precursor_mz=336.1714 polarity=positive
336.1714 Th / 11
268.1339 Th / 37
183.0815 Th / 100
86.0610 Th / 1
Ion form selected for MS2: [M+H]+
Exact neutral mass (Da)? 335.1634
Formulas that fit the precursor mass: C11H23FN7O2P (+1.9 ppm), C20H21N3O2 (+2.2 ppm), C13H26N3O5P (+9.3 ppm), C18H20F3N3 (+9.5 ppm); 37 CHNOPSFCl formulas within 10 ppm
What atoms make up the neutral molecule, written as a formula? C20H21N3O2
What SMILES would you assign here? O=C(CCCn1ccnc1)NCc1ccc(-c2ccc(O)cc2)cc1
MS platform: Bruker timsTOF Pro 2
CE: 20 eV
Collision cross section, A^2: 178.1
